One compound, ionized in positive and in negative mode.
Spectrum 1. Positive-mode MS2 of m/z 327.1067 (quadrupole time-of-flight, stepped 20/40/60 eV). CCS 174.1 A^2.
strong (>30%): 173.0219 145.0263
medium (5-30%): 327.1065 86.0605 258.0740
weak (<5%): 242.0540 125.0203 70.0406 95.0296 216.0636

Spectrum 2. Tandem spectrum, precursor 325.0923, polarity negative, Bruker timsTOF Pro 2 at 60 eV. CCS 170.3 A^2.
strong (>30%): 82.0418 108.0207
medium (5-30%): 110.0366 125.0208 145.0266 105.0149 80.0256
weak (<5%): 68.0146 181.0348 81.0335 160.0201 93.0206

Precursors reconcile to 326.0994 from 327.1067 as [M+H]+, 326.0996 from 325.0923 as [M-H]-.
{"formula": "C14H13F3N4O2", "fragments": "from the [M+H]+ precursor, 258.0740 C12H11F3NO2+, 173.0219 C8H4F3O+, 145.0263 C7H4F3+, 86.0605 C4H8NO+", "smiles": "O=C(c1ccc(C(F)F)c(F)c1)N1CCOCC1c1nc[nH]n1"}
